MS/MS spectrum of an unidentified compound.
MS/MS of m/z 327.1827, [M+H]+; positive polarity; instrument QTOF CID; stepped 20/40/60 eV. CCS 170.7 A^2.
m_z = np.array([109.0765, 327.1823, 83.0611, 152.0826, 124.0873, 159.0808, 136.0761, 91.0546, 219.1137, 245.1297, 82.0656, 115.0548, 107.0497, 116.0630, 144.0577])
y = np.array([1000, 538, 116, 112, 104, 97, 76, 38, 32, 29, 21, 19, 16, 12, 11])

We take [M+H]+, so the intact neutral weighs 327.1827 - 1.0073 = 326.1754 Da.
31 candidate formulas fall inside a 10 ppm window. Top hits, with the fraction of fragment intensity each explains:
C11H22N10S +1.4 ppm, 100%
C18H22N4O2 +3.5 ppm, 100%
C13H23ClN8 +6.1 ppm, 100%
C11H19FN10O +8.2 ppm, 100%
Equal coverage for C18H22N4O2 and C11H22N10S in the MS/MS; the formula we report is C18H22N4O2 (+3.5 ppm, RDBE 10).
Annotated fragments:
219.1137 C12H15N2O2+, loss of C6H8N2
159.0808 C11H11O+, loss of C7H12N4O
152.0826 C7H10N3O+, loss of C11H13NO
136.0761 C8H10NO+, loss of C10H13N3O
124.0873 C6H10N3+, loss of C12H13NO2
109.0765 C6H9N2+, loss of C12H14N2O2
91.0546 C7H7+, loss of C11H16N4O2; benzyl/tropylium
83.0611 C4H7N2+, loss of C14H16N2O2
Portions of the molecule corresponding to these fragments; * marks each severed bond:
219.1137 *NC(=O)NC(C)c1cccc(OCC#C)c1
159.0808 *C(C)c1cccc(OCC#C)c1
152.0826 *C(=O)NC(C)c1cnn(C)c1
136.0761 *NC(C)c1cccc(O*)c1
Which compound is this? 3-[1-(1-methyl-1H-pyrazol-4-yl)ethyl]-1-{1-[3-(prop-2-yn-1-yloxy)phenyl]ethyl}urea, C18H22N4O2, SMILES C#CCOc1cccc(C(C)NC(=O)NC(C)c2cnn(C)c2)c1.
